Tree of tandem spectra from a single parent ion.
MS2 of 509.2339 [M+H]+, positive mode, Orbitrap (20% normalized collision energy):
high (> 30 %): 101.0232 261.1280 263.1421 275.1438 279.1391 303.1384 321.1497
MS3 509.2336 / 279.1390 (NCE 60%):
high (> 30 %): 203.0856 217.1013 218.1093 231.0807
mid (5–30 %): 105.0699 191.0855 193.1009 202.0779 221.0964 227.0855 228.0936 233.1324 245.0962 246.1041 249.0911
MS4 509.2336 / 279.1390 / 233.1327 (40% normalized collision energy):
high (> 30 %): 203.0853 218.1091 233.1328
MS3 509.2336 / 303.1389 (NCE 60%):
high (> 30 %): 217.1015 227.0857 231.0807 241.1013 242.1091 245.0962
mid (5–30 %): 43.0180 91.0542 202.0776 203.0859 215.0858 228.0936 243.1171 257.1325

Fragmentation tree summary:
C27H35F2O7+, minus C11H15FO4 gives C16H20FO3+, minus CH2O2 gives C15H18FO+
C27H35F2O7+, minus C9H15FO4 gives C18H20FO3+
Elemental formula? C27H34F2O7
Chemical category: Lipids and lipid-like molecules > Steroids and steroid derivatives > Pregnane steroids
What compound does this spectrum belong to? difluprednate
SMILES: CCCC(=O)OC1(C(=O)COC(C)=O)CCC2C3CC(F)C4=CC(=O)C=CC4(C)C3(F)C(O)CC21C
